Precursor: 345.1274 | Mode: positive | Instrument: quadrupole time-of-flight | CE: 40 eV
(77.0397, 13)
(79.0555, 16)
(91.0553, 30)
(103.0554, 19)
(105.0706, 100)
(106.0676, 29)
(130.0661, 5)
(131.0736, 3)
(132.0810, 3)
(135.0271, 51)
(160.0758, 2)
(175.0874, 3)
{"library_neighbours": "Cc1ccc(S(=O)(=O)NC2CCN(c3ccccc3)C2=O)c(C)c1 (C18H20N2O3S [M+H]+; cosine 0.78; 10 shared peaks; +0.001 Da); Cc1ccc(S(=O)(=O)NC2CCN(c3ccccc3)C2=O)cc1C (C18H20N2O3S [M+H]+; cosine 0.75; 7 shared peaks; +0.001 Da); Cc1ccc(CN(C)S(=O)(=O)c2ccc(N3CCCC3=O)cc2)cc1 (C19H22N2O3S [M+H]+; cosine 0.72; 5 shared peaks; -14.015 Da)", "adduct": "[M+H]+", "candidate_formulas": "C26H16O (0.0 ppm), C18H20N2O3S (+1.9 ppm), C23H17FO2 (-3.3 ppm), C11H21FN2O9 (-8.7 ppm), C17H19F3O4 (-9.9 ppm); 81 CHNOPSFCl formulas within 10 ppm", "formula": "C18H20N2O3S", "fragments": "175.0874 C10H11N2O+; 131.0736 C9H9N+; 130.0661 C9H8N+; 105.0706 C8H9+; 103.0554 C8H7+; 91.0553 C7H7+; 79.0555 C6H7+; 77.0397 C6H5+", "smiles": "CCc1ccccc1S(=O)(=O)NC1CCN(c2ccccc2)C1=O"}
